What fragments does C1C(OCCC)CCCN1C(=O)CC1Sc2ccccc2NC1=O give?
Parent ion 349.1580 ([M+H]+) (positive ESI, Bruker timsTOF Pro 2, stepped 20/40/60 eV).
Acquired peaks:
(84.082, 245), (109.011, 31), (136.022, 617), (144.139, 576), (150.038, 55), (160.022, 37), (164.017, 999), (178.033, 50), (188.017, 126), (206.028, 523), (349.159, 283)
